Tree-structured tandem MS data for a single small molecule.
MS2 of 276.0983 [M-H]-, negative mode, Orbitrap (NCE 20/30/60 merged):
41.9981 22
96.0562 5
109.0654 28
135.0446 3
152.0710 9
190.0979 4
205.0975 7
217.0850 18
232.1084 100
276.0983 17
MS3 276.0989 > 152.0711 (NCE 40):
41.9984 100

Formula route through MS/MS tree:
C13H14N3O4- -(C5H4N2O2)-> C8H10NO2-
{"formula": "C13H15N3O4", "smiles": "Cc1oc(C)c(C(=O)Nc2cnn(CC(=O)O)c2)c1C"}
